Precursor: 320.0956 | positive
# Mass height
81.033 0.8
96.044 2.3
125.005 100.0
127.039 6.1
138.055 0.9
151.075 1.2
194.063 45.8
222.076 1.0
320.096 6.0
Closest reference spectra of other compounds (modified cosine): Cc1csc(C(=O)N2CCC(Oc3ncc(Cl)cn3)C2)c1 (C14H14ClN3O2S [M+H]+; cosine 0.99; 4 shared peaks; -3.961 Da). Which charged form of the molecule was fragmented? [M+H]+. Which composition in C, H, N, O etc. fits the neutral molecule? C16H17NO4S. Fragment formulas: 194.063 C10H12NOS+, 127.039 C6H7O3+, 125.005 C6H5OS+. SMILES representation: Cc1cc(OC2CCN(C(=O)c3ccc(C)s3)C2)cc(=O)o1. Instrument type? Orbitrap ID-X. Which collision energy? NCE 20%.
